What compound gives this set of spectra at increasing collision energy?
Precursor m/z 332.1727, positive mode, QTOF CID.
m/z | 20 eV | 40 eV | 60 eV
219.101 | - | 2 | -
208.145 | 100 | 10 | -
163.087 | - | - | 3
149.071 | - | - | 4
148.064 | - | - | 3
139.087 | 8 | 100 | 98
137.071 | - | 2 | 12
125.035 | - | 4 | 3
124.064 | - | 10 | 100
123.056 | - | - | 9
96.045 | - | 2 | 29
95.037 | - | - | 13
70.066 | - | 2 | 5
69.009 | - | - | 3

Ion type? [M+H]+. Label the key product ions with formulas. 208.145 C11H18N3O+; 139.087 C7H11N2O+; 137.071 C7H9N2O+; 96.045 C5H6NO+. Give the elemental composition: C16H21N5O3. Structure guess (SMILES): Cc1conc1NC(=O)N1CCC(Oc2cccnc2N(C)C)C1.
